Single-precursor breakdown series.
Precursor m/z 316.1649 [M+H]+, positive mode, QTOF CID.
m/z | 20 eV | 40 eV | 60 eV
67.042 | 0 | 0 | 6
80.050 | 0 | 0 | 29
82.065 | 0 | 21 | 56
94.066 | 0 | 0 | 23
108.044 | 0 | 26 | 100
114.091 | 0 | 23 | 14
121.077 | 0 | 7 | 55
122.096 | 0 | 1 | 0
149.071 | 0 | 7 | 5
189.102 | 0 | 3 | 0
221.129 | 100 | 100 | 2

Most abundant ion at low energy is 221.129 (C12H17N2O2+); at high energy it is 108.044 (C6H6NO+).
{"fragments": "221.129 C12H17N2O2+; 121.077 C7H9N2+; 114.091 C6H12NO+; 108.044 C6H6NO+; 94.066 C6H8N+; 82.065 C5H8N+; 80.050 C5H6N+", "formula": "C17H21N3O3", "smiles": "COC1CC(COc2cccnc2)N(C(=O)c2[nH]ccc2C)C1"}
